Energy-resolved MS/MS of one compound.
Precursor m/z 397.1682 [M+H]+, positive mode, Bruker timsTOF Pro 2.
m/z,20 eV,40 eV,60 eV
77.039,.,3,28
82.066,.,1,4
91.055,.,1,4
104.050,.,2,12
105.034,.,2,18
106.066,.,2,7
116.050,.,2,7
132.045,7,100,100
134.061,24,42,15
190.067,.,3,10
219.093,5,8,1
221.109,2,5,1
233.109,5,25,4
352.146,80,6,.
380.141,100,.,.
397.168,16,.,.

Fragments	380.141 C21H19FN3O3+, 352.146 C20H19FN3O2+, 233.109 C13H14FN2O+, 134.061 C8H8NO+
Formula	C21H21FN4O3
Smiles	NC(=O)c1ccccc1NCC(=O)N1CCC(c2noc3cc(F)ccc23)CC1
Name	2-({2-[4-(6-fluoro-1,2-benzoxazol-3-yl)piperidin-1-yl]-2-oxoethyl}amino)benzamide
